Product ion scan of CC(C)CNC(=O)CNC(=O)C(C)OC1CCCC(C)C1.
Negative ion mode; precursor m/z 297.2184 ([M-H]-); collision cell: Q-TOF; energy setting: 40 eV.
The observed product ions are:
S (30-100%): 111.082,127.087,129.103 | M (5-30%): 82.030,84.046,95.050,109.066,110.025,113.097,183.113 | W (0-5%): 155.082,201.124
CCS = 179.6
